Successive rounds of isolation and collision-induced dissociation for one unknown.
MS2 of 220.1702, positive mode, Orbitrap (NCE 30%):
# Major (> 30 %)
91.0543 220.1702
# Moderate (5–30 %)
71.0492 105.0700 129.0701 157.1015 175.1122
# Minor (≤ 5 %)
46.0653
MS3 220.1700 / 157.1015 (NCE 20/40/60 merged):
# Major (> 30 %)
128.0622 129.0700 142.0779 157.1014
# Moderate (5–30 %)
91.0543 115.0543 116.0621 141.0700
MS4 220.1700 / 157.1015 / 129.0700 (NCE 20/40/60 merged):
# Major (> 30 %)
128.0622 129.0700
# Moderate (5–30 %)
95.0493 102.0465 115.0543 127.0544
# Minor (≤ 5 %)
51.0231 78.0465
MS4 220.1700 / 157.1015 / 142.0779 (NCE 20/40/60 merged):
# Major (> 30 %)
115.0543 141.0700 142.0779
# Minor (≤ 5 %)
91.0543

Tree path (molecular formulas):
C14H22NO+, minus C2H9NO gives C12H13+, minus C2H4 gives C10H9+
C14H22NO+, minus C2H9NO gives C12H13+, minus CH3 gives C11H10+
Precursor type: [M+H]+
What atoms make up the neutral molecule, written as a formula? C14H21NO
Name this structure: Zylofuramine
Structure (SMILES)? CCNC(Cc1ccccc1)C1CCCO1
